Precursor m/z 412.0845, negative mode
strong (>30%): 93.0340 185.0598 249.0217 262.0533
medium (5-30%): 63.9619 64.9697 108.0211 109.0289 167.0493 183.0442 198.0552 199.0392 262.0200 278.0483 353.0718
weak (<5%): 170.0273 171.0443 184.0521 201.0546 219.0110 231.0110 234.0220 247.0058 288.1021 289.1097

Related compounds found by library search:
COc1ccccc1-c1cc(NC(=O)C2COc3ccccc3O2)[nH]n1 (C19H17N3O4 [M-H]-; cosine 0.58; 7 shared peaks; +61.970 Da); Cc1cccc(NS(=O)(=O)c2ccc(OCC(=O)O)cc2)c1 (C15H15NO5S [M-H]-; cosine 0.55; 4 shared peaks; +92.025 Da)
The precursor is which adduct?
[M-H]-
Provide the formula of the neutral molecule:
C21H19NO6S
Elemental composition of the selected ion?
C21H18NO6S-
Key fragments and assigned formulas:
262.0533 C13H12NO3S-, 185.0598 C12H9O2-, 93.0340 C6H5O-
Does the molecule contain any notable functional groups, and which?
carboxylic acid, methoxy, sulfonamide, benzene ring
What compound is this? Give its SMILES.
COc1ccccc1Oc1ccc(S(=O)(=O)NCc2ccc(C(=O)O)cc2)cc1
MS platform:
Orbitrap ID-X
CE:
45% (normalized)
